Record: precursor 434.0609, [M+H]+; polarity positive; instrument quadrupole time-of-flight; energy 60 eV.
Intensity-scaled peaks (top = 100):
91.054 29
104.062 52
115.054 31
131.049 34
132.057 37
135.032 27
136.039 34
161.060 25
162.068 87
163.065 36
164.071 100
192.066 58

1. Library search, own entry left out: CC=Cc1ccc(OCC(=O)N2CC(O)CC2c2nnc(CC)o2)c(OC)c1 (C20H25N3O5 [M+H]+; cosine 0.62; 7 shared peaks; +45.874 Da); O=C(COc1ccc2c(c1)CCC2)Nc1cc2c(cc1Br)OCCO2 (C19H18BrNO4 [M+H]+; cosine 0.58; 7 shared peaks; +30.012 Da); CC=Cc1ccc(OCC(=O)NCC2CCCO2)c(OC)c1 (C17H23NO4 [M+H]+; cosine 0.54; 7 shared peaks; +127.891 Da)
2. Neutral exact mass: 433.0525
3. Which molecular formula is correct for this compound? C20H20BrNO5
4. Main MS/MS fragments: 192.066 C10H10NO3+; 164.071 C9H10NO2+; 162.068 C10H10O2+
5. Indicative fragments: 91.054 = benzyl/tropylium
6. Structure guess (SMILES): C=CCc1ccc(OCC(=O)Nc2cc3c(cc2Br)OCCO3)c(OC)c1
